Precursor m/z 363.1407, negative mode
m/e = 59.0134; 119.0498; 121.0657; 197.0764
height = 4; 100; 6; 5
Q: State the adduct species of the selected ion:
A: [M-H]-
Q: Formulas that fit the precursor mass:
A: C23H21FO3 (+1.4 ppm), C13H27F3N2O2S2 (+3.8 ppm), C13H27F2O7P (+4.8 ppm); 45 CHNOPSFCl formulas within 5 ppm
Q: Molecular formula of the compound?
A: C23H21FO3
Q: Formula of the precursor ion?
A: C23H20FO3-
Q: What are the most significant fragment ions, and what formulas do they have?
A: 197.0764 C14H10F-, 121.0657 C8H9O-, 119.0498 C8H7O-, 59.0134 C2H3O2-
Q: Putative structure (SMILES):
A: Cc1ccc(-c2ccc(F)cc2COc2ccc(CCC(=O)O)cc2)cc1
Q: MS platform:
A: Orbitrap ID-X
Q: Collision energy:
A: NCE 60
